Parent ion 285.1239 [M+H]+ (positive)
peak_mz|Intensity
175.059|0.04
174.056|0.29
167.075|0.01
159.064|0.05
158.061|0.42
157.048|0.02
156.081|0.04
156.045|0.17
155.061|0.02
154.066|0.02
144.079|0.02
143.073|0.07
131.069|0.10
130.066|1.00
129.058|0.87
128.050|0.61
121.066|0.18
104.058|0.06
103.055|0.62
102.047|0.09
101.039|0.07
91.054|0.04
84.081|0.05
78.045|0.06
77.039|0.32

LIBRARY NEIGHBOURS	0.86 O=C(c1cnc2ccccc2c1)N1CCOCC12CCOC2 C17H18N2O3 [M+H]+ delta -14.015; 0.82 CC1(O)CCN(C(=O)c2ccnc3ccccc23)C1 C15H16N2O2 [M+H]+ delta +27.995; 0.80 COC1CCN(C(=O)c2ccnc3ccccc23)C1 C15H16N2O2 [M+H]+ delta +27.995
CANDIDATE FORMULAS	C10H22Cl2N4O (-1.6 ppm), C16H16N2O3 (+1.9 ppm), C9H13FN8O2 (+7.3 ppm); 32 CHNOPSFCl formulas within 10 ppm
FORMULA	C16H16N2O3
FRAGMENTS	130.066 C9H8N+, 129.058 C9H7N+, 128.050 C9H6N+
DIAGNOSTIC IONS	84.081 = tetrahydropyridinium (piperidine type); 77.039 = phenyl
SMILES	O=C(O)C1CCCCN1C(=O)c1cccc2ccncc12
INSTRUMENT	Bruker timsTOF Pro 2
COLLISION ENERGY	60 eV
CCS	164.7
